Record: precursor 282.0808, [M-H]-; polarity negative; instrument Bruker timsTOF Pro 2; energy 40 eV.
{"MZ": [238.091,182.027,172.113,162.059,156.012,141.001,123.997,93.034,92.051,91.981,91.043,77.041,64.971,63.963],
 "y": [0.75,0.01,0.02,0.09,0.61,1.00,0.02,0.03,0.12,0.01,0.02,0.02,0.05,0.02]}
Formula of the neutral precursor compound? C13H17NO4S. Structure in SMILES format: O=C(O)CC1CCCCN1S(=O)(=O)c1ccccc1.
